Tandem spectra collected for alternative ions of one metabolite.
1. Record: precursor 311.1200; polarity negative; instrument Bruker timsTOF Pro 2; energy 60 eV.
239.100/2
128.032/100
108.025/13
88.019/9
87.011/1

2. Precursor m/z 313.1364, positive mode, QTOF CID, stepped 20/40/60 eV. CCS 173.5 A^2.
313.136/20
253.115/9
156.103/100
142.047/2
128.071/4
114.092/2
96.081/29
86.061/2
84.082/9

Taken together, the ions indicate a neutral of 312.1273 from 311.1200 as [M-H]-; 312.1291 from 313.1364 as [M+H]+.
FORMULA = C15H18F2N2O3
FRAGMENTS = from the [M-H]- precursor, 128.032 C6H4F2N-, 108.025 C6H3FN-, 88.019 C6H2N-
SMILES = O=C(O)CCN1CCCCC1C(=O)Nc1cc(F)cc(F)c1
